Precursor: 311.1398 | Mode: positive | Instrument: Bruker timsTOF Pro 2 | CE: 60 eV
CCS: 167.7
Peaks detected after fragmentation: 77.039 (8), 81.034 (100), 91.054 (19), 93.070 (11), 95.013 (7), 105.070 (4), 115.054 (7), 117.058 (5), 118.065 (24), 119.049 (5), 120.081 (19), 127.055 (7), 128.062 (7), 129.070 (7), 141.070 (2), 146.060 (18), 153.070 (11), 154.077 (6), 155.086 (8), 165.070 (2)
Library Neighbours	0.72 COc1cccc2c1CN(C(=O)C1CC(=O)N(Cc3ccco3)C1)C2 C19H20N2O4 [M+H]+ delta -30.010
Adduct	[M+H-CH3OH]+
Formula	C19H22N2O4
Precursor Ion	C18H19N2O3+
Diagnostic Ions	91.054 = benzyl/tropylium; 77.039 = phenyl
Smiles	c1ccc(CNC(=O)C2CC(=O)N(Cc3ccco3)C2)c(COC)c1
